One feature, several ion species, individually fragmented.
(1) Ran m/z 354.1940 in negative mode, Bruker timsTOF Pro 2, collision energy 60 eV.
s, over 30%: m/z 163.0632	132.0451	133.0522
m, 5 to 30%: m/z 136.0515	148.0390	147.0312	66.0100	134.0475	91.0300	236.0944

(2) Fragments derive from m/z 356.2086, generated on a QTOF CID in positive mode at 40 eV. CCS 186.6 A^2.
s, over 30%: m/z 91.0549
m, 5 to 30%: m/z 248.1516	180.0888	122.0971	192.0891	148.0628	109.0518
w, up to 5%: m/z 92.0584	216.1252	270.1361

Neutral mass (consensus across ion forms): 355.2013 from 354.1940 as [M-H]-, 355.2013 from 356.2086 as [M+H]+
- Which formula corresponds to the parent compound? C19H25N5O2
- Major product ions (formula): from the [M+H]+ precursor, 248.1516 C12H18N5O+, 192.0891 C8H10N5O+, 180.0888 C7H10N5O+, 122.0971 C8H12N+, 91.0549 C7H7+
- Canonical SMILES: CCC(C)(O)CN(Cc1ccccc1)c1cc(COC)nc2ncnn12
